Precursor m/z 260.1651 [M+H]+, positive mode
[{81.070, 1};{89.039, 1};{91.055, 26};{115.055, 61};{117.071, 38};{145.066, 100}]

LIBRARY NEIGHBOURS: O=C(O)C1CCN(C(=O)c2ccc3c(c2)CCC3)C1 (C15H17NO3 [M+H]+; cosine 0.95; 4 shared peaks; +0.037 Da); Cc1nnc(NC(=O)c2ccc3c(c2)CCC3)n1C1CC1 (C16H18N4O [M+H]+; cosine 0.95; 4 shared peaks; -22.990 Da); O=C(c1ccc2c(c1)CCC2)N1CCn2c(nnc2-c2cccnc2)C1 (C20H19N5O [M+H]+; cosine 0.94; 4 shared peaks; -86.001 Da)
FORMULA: C16H21NO2
DIAGNOSTIC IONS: 91.055 = benzyl/tropylium
SMILES: O=C(c1cccc(C2CC2)c1)N1CCC(CO)CC1
NAME: [1-(3-cyclopropylbenzoyl)piperidin-4-yl]methanol
INSTRUMENT: Bruker timsTOF Pro 2
COLLISION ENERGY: 40 eV
CCS: 165.2
